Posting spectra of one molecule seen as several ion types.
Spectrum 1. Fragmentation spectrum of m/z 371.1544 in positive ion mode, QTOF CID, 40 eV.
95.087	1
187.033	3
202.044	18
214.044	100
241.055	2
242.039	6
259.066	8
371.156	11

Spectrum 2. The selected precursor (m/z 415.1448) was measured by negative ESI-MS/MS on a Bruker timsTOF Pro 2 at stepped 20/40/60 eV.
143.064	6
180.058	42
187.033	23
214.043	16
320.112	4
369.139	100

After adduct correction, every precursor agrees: 370.1471 from 371.1544 as [M+H]+, 370.1466 from 415.1448 as [M+HCOO]-.
1. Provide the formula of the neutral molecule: C19H22N4O2S
2. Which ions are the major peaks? from the [M+H]+ precursor, 259.066 C12H11N4OS+, 242.039 C12H8N3OS+, 214.044 C11H8N3S+, 202.044 C10H8N3S+
3. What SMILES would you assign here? CC(NC(=O)Cn1c(-c2cscn2)nc2ccccc21)C1CCOCC1
